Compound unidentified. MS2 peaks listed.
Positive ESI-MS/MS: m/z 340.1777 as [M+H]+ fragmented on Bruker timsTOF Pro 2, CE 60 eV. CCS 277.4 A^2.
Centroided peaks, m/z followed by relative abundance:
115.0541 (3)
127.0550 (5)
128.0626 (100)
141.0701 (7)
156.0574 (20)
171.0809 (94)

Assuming [M+H]+, subtracting the adduct gives 340.1777 - 1.0073 = 339.1704 Da for the neutral.
33 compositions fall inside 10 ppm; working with C18H21N5O2 (+2.6 ppm; RDBE 11).
Fragments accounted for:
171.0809 C12H11O+, loss of C6H11N5O
141.0701 C11H9+, loss of C7H13N5O2
128.0626 C10H8+, loss of C8H14N5O2
127.0550 C10H7+, loss of C8H15N5O2
115.0541 C9H7+, loss of C9H15N5O2
Record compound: 4-{1-[(6-methoxynaphthalen-2-yl)methyl]-1H-1,2,3,4-tetrazol-5-yl}-1,4-oxazepane [C18H21N5O2] COc1ccc2cc(Cn3nnnc3N3CCCOCC3)ccc2c1
